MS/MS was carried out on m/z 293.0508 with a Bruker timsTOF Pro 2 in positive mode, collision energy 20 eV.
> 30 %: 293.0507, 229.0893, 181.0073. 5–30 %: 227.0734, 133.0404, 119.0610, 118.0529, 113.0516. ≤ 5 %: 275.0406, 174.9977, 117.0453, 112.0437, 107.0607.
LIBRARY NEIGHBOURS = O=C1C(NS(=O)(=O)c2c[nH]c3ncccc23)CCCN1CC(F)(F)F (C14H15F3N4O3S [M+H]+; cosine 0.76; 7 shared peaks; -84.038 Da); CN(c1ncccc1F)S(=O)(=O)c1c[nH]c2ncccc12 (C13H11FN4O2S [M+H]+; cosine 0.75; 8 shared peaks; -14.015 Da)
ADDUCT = [M+H]+
NEUTRAL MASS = 292.0430
CANDIDATE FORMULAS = C12H9FN4O2S (+1.7 ppm), C19H10ClF (-6.8 ppm), C7H15F2N2O4PS (-7.9 ppm), C11H14Cl2F4 (+9.1 ppm); 61 CHNOPSFCl formulas within 10 ppm
FORMULA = C12H9FN4O2S
FRAGMENTS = 181.0073 C7H5N2O2S+; 118.0529 C7H6N2+; 113.0516 C5H6FN2+
RDBE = 10
SMILES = O=S(=O)(Nc1ccc(F)cn1)c1c[nH]c2ncccc12
